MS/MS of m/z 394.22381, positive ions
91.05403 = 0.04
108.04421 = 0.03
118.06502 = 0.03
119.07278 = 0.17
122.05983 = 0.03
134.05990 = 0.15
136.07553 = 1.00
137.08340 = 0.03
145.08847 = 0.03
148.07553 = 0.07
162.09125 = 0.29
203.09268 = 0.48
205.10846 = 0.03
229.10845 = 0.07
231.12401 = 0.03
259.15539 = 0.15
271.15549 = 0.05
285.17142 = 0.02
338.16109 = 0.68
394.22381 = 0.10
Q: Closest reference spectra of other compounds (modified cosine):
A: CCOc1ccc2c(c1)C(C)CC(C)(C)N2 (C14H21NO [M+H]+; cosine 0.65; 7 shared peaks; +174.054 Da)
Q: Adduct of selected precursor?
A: [M+H]+
Q: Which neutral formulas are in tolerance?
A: C13H29FN9O2P (-0.1 ppm), C22H27N5O2 (+0.1 ppm), C14H31N7O4S (+1.8 ppm), C17H27F4N5O (+3.5 ppm), C19H33F2NO3S (+4.1 ppm); 23 CHNOPSFCl formulas within 5 ppm
Q: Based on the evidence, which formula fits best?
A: C22H27N5O2
Q: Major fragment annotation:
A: 338.16109 C18H20N5O2+; 203.09268 C10H11N4O+; 136.07553 C8H10NO+
Q: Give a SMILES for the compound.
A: CCC(C)n1ncn(-c2ccc(N3CCN(c4ccc(O)cc4)CC3)cc2)c1=O
Q: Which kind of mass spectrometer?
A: Orbitrap ID-X
Q: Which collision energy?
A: NCE 45
